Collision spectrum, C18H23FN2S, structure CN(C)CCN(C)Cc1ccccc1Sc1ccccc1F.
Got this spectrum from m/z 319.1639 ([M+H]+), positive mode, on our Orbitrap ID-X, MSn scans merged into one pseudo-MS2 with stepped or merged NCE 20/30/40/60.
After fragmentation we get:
67.029(6)
72.081(44)
163.054(6)
181.045(4)
183.060(40)
195.026(13)
215.033(100)
217.048(22)
274.106(21)
319.164(17)
